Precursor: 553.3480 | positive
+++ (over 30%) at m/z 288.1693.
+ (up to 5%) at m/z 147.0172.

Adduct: [2M+Na]+
Which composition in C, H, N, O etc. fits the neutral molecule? C14H23N3O2
Note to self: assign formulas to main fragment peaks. 288.1693 C14H23N3NaO2+
Unsaturation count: 5
Output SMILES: CC(C)CC1CCCCN1C(=O)NCc1ccon1
Instrument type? Bruker timsTOF Pro 2
Collision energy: stepped 20/40/60 eV
Collision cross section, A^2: 233.6
